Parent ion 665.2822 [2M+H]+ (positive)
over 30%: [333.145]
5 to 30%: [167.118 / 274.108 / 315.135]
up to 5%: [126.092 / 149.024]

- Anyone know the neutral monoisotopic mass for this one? 332.1372
- Molecular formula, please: C17H20N2O5
- Which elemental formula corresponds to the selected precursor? C34H41N4O10+
- Formula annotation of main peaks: 333.145 C17H21N2O5+; 315.135 C17H19N2O4+; 274.108 C15H16NO4+; 167.118 C9H15N2O+; 149.024 C8H5O3+
- Putative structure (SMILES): CNC(=O)C12CCOCC1CN(C(=O)c1cccc(C(=O)O)c1)C2
- Instrument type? Bruker timsTOF Pro 2
- Which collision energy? 40 eV
- CCS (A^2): 255.8
